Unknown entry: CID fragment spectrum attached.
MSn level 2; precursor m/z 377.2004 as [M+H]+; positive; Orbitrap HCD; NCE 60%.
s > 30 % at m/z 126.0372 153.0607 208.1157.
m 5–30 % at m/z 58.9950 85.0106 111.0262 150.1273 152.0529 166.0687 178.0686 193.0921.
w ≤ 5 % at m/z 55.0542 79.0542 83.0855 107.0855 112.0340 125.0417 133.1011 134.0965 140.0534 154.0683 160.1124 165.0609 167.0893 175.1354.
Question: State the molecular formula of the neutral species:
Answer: C19H28N4O2S
Question: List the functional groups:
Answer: alcohol; thiazole
Question: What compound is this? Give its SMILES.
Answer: CC1(C)Cc2nc(Cn3cc(C4(O)CCOCC4)nn3)sc2C(C)(C)C1
